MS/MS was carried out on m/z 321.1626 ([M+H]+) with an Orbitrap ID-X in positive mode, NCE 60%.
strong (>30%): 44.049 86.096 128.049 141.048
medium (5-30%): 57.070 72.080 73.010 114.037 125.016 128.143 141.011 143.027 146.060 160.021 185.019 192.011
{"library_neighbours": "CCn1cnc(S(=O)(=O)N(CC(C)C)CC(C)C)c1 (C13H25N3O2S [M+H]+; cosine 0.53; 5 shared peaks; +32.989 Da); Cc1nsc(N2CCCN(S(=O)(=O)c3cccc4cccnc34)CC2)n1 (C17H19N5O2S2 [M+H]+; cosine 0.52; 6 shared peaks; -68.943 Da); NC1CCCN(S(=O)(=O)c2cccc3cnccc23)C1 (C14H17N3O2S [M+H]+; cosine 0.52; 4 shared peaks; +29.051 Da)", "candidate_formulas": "C16H26ClFO3 (-0.4 ppm), C12H25ClN6S (+1.0 ppm), C17H24N2O2S (-1.6 ppm), C25H20 (-3.7 ppm); 16 CHNOPSFCl formulas within 5 ppm", "formula": "C17H24N2O2S"}
